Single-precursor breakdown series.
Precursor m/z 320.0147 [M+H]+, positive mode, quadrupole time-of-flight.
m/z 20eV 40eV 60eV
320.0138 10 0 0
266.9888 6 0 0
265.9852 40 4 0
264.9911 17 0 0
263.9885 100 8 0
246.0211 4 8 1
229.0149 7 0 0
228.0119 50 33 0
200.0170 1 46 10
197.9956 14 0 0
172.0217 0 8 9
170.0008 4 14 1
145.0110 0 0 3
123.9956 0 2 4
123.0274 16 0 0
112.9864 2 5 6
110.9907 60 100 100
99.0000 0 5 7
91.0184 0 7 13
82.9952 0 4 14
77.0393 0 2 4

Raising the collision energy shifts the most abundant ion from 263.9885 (C12H7ClNO2S+) to 110.9907 (C5H3OS+).
1. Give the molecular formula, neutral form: C15H10ClNO3S
2. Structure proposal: C#CCOC(=O)c1ccc(Cl)c(NC(=O)c2cccs2)c1
